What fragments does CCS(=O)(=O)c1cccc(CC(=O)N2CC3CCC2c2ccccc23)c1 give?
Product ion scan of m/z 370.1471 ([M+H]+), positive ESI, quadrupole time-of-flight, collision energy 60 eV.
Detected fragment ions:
90.048; 2 (C7H6+) / 91.055; 3 (C7H7+) / 115.055; 9 (C9H7+) / 127.055; 19 (C10H7+) / 128.063; 100 (C10H8+) / 141.071; 5 (C11H9+) / 143.087; 21 (C11H11+) / 155.017; 5 (C7H7O2S+) / 183.048; 7 (C9H11O2S+)
